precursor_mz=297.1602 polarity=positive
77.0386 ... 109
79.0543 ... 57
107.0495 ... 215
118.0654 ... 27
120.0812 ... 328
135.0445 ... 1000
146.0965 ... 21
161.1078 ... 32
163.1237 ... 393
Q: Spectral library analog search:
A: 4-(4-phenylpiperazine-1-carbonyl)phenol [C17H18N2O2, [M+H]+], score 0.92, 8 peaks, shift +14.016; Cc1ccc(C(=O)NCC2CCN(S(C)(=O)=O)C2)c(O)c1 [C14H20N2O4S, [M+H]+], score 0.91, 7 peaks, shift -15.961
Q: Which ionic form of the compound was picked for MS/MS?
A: [M+H]+
Q: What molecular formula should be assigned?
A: C18H20N2O2
Q: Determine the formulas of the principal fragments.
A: 163.1237 C10H15N2+; 161.1078 C10H13N2+; 135.0445 C8H7O2+; 120.0812 C8H10N+; 107.0495 C7H7O+; 79.0543 C6H7+; 77.0386 C6H5+
Q: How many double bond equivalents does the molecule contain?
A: 10
Q: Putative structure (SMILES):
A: Cc1ccc(O)c(C(=O)N2CCN(c3ccccc3)CC2)c1
Q: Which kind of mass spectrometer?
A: Bruker timsTOF Pro 2
Q: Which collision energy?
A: 40 eV
Q: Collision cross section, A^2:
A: 173.8
